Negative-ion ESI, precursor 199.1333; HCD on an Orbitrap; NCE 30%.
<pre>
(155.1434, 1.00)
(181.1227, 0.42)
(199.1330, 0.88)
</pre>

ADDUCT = [M-H]-
NEUTRAL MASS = 200.1412
FORMULA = C11H20O3
FRAGMENTS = 181.1227 C11H17O2-; 155.1434 C10H19O-
NEUTRAL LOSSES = H2O (water) to 181.1227; CO2 (carbon dioxide) to 155.1434
SMILES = CC(C)(C)CCC1(O)CC(C(=O)O)C1
